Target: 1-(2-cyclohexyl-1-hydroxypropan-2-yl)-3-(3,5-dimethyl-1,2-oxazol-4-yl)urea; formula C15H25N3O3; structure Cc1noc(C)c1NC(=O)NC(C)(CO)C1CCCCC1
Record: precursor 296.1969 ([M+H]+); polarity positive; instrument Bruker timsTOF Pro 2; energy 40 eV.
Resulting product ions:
67.055	2
72.045	44
77.038	3
79.054	17
81.070	100
83.085	6
86.060	26
95.086	9
96.045	37
97.102	5
113.072	9
114.067	5
123.117	22
139.051	3
140.143	2
156.078	7
